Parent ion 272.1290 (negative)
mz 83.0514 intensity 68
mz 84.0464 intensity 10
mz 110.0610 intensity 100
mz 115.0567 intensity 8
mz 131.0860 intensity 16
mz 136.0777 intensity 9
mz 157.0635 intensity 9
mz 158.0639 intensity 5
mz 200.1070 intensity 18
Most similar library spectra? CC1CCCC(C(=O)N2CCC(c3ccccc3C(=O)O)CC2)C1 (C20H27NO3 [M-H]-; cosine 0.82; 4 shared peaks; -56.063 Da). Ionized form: [M-H]-. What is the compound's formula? C16H19NO3. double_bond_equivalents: 8. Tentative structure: Cc1ccccc1C1CCCN1C(=O)C1CC1C(=O)O. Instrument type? Bruker timsTOF Pro 2. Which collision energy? 40 eV. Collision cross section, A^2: 166.5.
